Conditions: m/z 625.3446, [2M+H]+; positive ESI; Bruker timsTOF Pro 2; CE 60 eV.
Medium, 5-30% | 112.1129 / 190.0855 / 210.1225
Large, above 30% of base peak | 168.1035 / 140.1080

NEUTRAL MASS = 312.1685
PRECURSOR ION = C30H49N4O10+
FRAGMENTS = 190.0855 C11H12NO2+, 168.1035 C9H14NO2+, 140.1080 C8H14NO+, 112.1129 C7H14N+
FORMULA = C15H24N2O5
RDBE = 5
GROUPS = carboxylic acid; amide; lactam; morpholine
SMILES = O=C(O)CC1COCCN1C(=O)CN1CCCCCCC1=O
